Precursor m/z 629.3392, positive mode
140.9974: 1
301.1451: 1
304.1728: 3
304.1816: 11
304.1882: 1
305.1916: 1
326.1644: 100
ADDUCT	[2M+Na]+
NEUTRAL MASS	303.1747
FORMULA	C17H22FN3O
INSTRUMENT	Bruker timsTOF Pro 2
COLLISION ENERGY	stepped 20/40/60 eV
CCS	245.6
